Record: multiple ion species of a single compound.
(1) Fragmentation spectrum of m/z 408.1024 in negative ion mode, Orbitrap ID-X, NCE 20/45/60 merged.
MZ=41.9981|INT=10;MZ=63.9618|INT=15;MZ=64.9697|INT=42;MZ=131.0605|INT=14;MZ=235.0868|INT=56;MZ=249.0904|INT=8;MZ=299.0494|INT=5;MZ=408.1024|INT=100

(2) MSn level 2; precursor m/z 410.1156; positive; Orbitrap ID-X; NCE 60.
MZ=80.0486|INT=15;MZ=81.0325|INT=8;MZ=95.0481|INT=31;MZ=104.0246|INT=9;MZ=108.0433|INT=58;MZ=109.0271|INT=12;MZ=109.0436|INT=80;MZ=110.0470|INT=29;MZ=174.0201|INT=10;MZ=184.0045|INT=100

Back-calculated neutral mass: 409.1097 from 408.1024 as [M-H]-; 409.1083 from 410.1156 as [M+H]+.
1. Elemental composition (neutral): C21H19N3O4S
2. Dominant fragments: from the [M+H]+ precursor, 108.0433 C6H6NO+, 95.0481 C6H7O+, 81.0325 C5H5O+, 80.0486 C5H6N+
3. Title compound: N-[(5-METHYLFURAN-2-YL)METHYL]-3-[3-(4-METHYLPHENYL)-1,2,4-OXADIAZOL-5-YL]BENZENE-1-SULFONAMIDE
4. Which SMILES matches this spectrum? Cc1ccc(-c2noc(-c3cccc(S(=O)(=O)NCc4ccc(C)o4)c3)n2)cc1
